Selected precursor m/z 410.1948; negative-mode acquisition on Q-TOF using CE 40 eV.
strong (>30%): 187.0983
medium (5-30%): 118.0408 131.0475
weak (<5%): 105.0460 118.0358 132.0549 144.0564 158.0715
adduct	[M+HCOO]-
formula	C19H23N7O
smiles	CC(C1CC1)n1cc(NC(=O)N2CCN(c3ccc(C#N)cn3)CC2)cn1
